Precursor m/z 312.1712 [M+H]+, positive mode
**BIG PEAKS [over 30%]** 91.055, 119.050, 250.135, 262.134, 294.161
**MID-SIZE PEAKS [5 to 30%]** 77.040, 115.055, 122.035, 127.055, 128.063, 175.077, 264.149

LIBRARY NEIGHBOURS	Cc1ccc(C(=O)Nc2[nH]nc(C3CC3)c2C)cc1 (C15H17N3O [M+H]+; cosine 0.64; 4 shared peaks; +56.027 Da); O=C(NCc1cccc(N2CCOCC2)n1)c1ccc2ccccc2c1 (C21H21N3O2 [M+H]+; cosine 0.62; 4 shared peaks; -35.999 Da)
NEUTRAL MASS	311.1634
CANDIDATE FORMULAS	C18H21N3O2 (+1.8 ppm), C15H22FN3O3 (-1.9 ppm), C8H22FN9OS (-4.1 ppm); 26 CHNOPSFCl formulas within 10 ppm
FORMULA	C18H21N3O2
FRAGMENTS	294.161 C18H20N3O+, 262.134 C17H16N3+, 250.135 C16H16N3+, 119.050 C8H7O+, 91.055 C7H7+
NEUTRAL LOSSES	H2O (water) to 294.161
GROUPS	amide, benzene ring, pyrazole
SMILES	O=C(Nc1cc2n(n1)CCCC2)c1cccc(C2CCOC2)c1
NAME	3-(oxolan-3-yl)-N-{4H,5H,6H,7H-pyrazolo[1,5-a]pyridin-2-yl}benzamide
INSTRUMENT	Bruker timsTOF Pro 2
COLLISION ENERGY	60 eV
CCS	182.1
